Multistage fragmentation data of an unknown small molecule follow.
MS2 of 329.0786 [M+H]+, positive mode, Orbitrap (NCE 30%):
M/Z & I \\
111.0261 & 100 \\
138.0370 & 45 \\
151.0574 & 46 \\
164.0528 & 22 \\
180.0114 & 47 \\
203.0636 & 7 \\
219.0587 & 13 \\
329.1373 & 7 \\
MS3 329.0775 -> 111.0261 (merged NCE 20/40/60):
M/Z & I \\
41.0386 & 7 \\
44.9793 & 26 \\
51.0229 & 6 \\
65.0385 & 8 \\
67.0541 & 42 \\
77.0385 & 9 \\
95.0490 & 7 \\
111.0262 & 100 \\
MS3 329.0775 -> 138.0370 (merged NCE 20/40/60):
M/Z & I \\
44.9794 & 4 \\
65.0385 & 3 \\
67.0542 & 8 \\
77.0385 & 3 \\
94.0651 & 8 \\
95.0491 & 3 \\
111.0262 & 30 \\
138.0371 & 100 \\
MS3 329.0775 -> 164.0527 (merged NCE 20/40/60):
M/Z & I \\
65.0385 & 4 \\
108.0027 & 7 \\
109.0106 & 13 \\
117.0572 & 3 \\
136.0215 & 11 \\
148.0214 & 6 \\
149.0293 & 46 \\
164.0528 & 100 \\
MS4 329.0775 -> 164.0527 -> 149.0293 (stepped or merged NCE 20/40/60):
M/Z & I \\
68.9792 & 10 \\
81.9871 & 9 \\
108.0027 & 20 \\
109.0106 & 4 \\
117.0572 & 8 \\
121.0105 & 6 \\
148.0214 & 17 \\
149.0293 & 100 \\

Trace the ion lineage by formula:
C17H17N2OS2+ -(C11H10N2OS)-> C6H7S+
C17H17N2OS2+ -(C10H9NOS)-> C7H8NS+
C17H17N2OS2+ -(C8H7NOS)-> C9H10NS+ -(CH3)-> C8H7NS+
Give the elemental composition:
C17H16N2OS2
Suggested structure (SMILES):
O=C(c1nc2ccccc2s1)N(CCc1cccs1)C1CC1
